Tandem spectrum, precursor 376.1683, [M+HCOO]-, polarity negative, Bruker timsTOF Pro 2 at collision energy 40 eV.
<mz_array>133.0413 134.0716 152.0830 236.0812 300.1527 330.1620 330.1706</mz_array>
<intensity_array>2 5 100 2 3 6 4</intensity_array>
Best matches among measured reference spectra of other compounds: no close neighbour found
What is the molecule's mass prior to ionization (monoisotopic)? 331.1696
Which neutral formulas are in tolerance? C18H22FN3O2 (+1.5 ppm), C8H20F3N9O2 (+2.7 ppm), C10H27ClFN7S (-6.1 ppm), C13H28F2NO4P (-7.0 ppm), C8H26ClN9OS (+9.5 ppm); 34 CHNOPSFCl formulas within 10 ppm
From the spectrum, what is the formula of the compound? C18H22FN3O2
Parent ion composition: C19H23FN3O4-
Interpreted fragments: 330.1620 C18H21FN3O2-, 152.0830 C7H10N3O-, 134.0716 C7H8N3-
Losses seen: CH2O2 (formic acid from the adduct) to 330.1620
Anyone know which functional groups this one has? amide; benzene ring; pyrazole; aryl fluoride
Inferred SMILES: Cn1nccc1CCC(=O)NCC1CCOC1c1ccc(F)cc1
Best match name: N-{[(2R,3S)-2-(4-fluorophenyl)oxolan-3-yl]methyl}-3-(1-methyl-1H-pyrazol-5-yl)propanamide
